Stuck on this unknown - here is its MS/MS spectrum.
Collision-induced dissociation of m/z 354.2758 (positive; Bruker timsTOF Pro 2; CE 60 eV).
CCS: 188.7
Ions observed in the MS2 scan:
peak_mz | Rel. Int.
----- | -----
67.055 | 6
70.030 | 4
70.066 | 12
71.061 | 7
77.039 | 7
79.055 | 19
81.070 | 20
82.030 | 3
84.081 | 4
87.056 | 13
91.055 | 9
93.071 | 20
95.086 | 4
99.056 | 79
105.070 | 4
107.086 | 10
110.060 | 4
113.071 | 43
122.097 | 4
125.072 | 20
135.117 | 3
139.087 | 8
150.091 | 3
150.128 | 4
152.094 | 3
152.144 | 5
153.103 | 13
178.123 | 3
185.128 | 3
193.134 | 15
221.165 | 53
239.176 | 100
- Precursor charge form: [M+H]+
- From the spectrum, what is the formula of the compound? C19H35N3O3
- Identify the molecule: rac-(3R,4R)-3-cyclopentyl-N-[2-(3,3-dimethylmorpholin-4-yl)ethyl]-4-hydroxypiperidine-1-carboxamide
- SMILES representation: C1CC(O)C(C2CCCC2)CN1C(=O)NCCN1CCOCC1(C)C
